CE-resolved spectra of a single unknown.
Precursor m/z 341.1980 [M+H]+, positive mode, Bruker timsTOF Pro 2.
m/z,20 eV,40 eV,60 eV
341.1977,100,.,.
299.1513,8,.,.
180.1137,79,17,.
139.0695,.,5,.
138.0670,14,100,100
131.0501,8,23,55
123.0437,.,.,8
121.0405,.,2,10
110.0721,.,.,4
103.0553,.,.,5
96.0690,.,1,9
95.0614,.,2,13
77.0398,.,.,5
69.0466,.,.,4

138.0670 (C6H8N3O+) becomes the base peak at high energy, while 341.1977 (C19H25N4O2+) holds that role at low energy.
Formula: C19H24N4O2
Smiles: Cc1nn(C(C)C)c(C)c1NC(=O)N(C)Cc1cc2ccccc2o1
